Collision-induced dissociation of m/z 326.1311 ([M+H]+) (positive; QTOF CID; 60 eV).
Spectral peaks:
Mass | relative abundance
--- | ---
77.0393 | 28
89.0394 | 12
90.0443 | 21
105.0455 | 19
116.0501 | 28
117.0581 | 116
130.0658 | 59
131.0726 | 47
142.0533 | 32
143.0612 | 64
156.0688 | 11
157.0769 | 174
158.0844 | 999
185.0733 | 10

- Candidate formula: C18H16FN3O2
- SMILES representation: COc1ccc(NC(=O)c2ccc3nc(C)c(C)nc3c2)cc1F
- Identify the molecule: N-(3-fluoro-4-methoxyphenyl)-2,3-dimethylquinoxaline-6-carboxamide
